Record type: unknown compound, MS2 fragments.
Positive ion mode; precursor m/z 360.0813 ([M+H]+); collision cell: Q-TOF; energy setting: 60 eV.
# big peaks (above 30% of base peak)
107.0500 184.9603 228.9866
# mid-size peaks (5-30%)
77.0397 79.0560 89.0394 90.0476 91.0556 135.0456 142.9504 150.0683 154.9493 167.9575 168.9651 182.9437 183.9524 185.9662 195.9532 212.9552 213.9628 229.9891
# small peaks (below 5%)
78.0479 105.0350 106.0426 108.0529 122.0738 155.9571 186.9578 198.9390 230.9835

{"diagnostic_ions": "107.0500 = hydroxybenzyl; 77.0397 = phenyl", "formula": "C15H22BrNO4", "groups": "alcohol, methoxy, secondary amine, benzene ring, aryl bromide", "smiles": "COc1cc(Br)c(CNCC2(O)CCOCC2)cc1OC"}
